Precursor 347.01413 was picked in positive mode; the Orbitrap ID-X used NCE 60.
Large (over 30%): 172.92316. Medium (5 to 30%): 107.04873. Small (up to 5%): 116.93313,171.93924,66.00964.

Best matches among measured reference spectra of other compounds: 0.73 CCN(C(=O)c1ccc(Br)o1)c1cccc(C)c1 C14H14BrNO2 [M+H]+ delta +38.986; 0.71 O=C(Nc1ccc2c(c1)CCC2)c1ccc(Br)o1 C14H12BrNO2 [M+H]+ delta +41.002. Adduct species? [M+H]+. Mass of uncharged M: 346.0065. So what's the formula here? C14H11BrN4O2. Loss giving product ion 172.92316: C9H10N4. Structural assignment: O=C(Nc1ccc(Cn2cncn2)cc1)c1ccc(Br)o1.
